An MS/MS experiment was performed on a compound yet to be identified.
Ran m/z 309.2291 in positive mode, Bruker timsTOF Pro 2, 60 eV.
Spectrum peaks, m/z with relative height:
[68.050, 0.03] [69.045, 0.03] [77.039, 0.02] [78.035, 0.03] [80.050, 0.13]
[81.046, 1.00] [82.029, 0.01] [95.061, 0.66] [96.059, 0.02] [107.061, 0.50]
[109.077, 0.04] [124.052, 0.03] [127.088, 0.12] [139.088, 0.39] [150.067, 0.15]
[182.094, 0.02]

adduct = [M+H]+
neutral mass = 308.2212
precursor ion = C16H29N4O2+
fragments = 150.067 C7H8N3O+, 139.088 C7H11N2O+, 107.061 C6H7N2+, 95.061 C5H7N2+, 81.046 C4H5N2+
formula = C16H28N4O2
rdbe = 5
groups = methoxy; urea; pyrazole
smiles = COCCn1cc(CNC(=O)NC2CCC(C)CC2C)cn1
name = 1-(2,4-dimethylcyclohexyl)-3-{[1-(2-methoxyethyl)-1H-pyrazol-4-yl]methyl}urea
